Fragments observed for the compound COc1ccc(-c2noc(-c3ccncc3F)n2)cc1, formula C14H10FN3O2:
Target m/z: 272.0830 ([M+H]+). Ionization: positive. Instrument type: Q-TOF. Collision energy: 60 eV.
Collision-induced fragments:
strong (>30%): 97.033
medium (5-30%): 70.022 96.025
weak (<5%): 76.019 105.045 133.040 139.031
Collision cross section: 168.3
